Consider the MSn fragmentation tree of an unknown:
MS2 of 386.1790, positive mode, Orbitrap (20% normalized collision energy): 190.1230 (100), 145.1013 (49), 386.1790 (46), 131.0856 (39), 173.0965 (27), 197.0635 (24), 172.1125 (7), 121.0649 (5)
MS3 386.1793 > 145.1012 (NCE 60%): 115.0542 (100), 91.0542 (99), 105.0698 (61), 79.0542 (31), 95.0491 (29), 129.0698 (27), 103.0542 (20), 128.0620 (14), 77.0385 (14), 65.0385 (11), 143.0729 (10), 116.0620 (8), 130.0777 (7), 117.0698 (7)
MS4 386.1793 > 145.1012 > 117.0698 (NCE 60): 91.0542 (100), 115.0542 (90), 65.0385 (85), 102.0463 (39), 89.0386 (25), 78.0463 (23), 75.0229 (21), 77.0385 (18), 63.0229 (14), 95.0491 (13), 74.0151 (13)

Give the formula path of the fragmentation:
C22H28NO3S+ -(C11H15NO3S)-> C11H13+ -(C2H4)-> C9H9+
What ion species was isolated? [M+H]+
Based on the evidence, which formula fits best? C22H27NO3S
Structure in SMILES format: CCS(=O)(=O)c1ccc(C(C)NC(=O)C2(c3cccc(C)c3)CCC2)cc1
